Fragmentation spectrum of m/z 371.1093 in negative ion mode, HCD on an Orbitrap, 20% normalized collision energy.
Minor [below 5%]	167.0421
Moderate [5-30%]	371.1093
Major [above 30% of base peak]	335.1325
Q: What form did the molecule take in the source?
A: [M+Cl]-
Q: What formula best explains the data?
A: C16H18F2N4O2
Q: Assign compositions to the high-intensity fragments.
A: 335.1325 C16H17F2N4O2-
Q: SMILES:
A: O=C(Cn1cnc2cc(F)c(F)cc21)NC1CCN(C(C)=O)CC1
